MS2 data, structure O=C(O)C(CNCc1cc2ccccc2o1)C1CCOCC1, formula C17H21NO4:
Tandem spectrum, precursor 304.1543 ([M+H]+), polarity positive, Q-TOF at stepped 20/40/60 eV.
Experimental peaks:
Intense [30-100%]	131.050 [C9H7O+]
Moderate [5-30%]	77.039 [C6H5+] 103.055 [C8H7+]
